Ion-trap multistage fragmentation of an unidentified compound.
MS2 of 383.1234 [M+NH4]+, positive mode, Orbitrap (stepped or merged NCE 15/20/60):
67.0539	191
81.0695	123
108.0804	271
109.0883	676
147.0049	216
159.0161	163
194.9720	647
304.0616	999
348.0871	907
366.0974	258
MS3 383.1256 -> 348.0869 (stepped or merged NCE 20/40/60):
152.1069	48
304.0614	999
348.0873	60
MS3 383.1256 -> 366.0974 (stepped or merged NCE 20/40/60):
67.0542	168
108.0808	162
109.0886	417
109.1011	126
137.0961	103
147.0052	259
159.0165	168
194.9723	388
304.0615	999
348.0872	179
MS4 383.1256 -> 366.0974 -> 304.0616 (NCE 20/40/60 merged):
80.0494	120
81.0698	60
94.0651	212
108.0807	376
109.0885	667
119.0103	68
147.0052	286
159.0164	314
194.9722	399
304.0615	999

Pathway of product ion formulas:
C15H22F3N2O4S+ -(H5NO)-> C15H17F3NO3S+
C15H22F3N2O4S+ -(H3N)-> C15H19F3NO4S+ -(C2H6O2)-> C13H13F3NO2S+
FORMULA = C15H18F3NO4S
SMILES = CC(CC(=O)O)C1CCCN(S(=O)(=O)c2ccc(F)c(F)c2F)C1
NAME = 3-[1-(2,3,4-trifluorobenzenesulfonyl)piperidin-3-yl]butanoic acid
